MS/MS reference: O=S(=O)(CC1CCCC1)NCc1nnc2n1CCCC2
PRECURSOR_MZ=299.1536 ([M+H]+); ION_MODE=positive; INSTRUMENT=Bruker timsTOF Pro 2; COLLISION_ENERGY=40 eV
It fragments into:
82.0660;4 110.0593;19 123.0674;12 124.0876;69 136.0876;100 151.0986;38 152.1060;20 153.1141;54 181.0553;14 199.0658;8 299.1543;24
CCS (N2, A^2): 172.5
